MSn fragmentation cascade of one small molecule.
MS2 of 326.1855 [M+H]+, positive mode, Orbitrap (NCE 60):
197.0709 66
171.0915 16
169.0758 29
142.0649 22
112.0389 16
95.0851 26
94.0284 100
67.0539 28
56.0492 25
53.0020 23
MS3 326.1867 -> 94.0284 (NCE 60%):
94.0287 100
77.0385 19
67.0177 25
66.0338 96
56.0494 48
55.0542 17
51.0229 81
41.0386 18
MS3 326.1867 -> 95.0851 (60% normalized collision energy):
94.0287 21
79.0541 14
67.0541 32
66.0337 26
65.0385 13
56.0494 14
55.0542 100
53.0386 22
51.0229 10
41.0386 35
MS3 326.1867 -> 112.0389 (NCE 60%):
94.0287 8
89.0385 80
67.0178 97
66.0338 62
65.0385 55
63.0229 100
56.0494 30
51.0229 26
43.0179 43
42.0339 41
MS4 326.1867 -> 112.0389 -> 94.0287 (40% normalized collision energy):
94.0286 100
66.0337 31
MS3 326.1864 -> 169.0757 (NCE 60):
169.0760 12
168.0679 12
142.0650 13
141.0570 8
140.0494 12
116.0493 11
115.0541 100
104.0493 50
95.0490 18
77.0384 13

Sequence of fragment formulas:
C19H24N3O2+ -(C12H13N3O2)-> C7H11+
C19H24N3O2+ -(C8H15NO2)-> C11H9N2+
What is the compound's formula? C19H23N3O2
Suggested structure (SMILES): Cc1nc(-c2ccccc2)ncc1C(=O)NC1CCC(CO)CC1
